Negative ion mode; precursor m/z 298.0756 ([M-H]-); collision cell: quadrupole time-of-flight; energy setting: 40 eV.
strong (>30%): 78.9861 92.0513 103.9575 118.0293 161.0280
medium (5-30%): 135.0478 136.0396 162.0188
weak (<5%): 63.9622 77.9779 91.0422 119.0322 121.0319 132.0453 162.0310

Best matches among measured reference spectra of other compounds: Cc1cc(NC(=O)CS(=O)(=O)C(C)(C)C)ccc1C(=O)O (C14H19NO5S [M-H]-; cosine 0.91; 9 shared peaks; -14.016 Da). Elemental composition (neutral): C13H17NO5S. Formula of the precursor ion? C13H16NO5S-. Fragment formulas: 161.0280 C6H9O3S-; 118.0293 C7H4NO-; 103.9575 C2O3S-; 92.0513 C6H6N-; 78.9861 CH3O2S-. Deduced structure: CC(C)(C)S(=O)(=O)CC(=O)Nc1cccc(C(=O)O)c1.
